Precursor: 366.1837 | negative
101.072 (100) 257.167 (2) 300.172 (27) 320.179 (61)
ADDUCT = [M+HCOO]-
CANDIDATE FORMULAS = C17H24FN3O2 (+0.8 ppm), C14H25F2N3O3 (-2.8 ppm), C20H23N3O (+4.3 ppm), C16H29ClFNO2 (-4.9 ppm), C12H27N5O3S (+6.3 ppm); 16 CHNOPSFCl formulas within 10 ppm
FORMULA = C17H24FN3O2
GROUPS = amide, urea, benzene ring, aryl fluoride
SMILES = C1CCCC1C(NC(=O)NCC(=O)NCC)c1ccccc1F
INSTRUMENT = Bruker timsTOF Pro 2
COLLISION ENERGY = stepped 20/40/60 eV
CCS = 187.9
